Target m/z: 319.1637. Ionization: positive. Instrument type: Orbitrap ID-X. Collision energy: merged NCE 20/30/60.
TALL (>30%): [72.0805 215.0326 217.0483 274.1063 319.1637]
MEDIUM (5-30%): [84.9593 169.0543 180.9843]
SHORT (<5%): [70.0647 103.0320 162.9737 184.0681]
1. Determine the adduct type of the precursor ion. [M+H]+
2. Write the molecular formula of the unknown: C18H23FN2S
3. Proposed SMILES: CN(C)CCN(C)Cc1ccccc1Sc1ccccc1F
4. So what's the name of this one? N~1~-{2-[(2-fluorophenyl)sulfanyl]benzyl}-N~1~,N~2~,N~2~-trimethyl-1,2-ethanediamine
